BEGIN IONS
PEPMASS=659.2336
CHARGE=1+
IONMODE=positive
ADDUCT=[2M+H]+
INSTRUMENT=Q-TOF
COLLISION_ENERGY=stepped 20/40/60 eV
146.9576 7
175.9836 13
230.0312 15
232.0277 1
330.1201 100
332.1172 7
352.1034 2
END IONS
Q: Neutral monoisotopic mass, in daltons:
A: 329.1119
Q: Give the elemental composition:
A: C15H23NO3S2
Q: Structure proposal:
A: O=S(=O)(c1ccsc1)N1CCC(OCC2CCCC2)CC1
